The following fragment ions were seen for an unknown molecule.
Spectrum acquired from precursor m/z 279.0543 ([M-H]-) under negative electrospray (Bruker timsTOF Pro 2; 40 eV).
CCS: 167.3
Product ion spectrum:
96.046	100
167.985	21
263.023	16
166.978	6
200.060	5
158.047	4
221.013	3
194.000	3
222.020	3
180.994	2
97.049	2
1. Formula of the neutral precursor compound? C13H13ClN2O3
2. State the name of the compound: N-(4-chloro-3-methoxyphenyl)-2,4-dimethyl-1,3-oxazole-5-carboxamide
3. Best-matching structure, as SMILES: COc1cc(NC(=O)c2oc(C)nc2C)ccc1Cl
